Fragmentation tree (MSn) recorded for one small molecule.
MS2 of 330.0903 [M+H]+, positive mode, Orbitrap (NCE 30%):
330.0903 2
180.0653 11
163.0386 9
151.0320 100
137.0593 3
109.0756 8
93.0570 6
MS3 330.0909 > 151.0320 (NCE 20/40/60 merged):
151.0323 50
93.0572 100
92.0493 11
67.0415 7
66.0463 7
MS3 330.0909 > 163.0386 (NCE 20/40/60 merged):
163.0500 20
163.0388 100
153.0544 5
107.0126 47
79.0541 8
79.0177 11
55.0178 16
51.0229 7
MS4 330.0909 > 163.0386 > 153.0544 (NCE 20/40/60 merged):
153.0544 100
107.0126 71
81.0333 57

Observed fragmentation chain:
C16H16N3O3S+ -(C9H9NO3)-> C7H7N2S+
C16H16N3O3S+ -(C7H9N3S)-> C9H7O3+
- Which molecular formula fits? C16H15N3O3S
- Report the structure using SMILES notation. O=C(NC(=S)NCc1cccnc1)c1ccc2c(c1)OCCO2
